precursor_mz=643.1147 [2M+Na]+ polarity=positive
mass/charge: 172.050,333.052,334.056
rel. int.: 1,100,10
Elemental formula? C13H14N2O5S. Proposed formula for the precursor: C26H28N4NaO10S2+. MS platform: Bruker timsTOF Pro 2. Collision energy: 60 eV. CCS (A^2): 250.9.
